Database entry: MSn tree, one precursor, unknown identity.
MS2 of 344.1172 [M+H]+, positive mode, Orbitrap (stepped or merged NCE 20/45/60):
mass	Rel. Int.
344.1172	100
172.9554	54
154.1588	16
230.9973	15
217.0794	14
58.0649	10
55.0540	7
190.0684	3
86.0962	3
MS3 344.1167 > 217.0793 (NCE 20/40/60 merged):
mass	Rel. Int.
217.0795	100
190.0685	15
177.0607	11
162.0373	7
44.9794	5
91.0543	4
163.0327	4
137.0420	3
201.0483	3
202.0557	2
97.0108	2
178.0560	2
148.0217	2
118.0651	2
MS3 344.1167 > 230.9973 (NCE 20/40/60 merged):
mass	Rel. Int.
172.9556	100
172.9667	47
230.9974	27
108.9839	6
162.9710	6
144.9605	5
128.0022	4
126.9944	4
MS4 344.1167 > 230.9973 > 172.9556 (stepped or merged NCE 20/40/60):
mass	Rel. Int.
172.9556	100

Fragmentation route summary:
C17H24Cl2NO2+ -(C7H15N)-> C10H9Cl2O2+ -(C3H6O)-> C7H3Cl2O+
FORMULA: C17H23Cl2NO2
SMILES: CC(CN1C(C)CCCC1C)OC(=O)c1ccc(Cl)cc1Cl
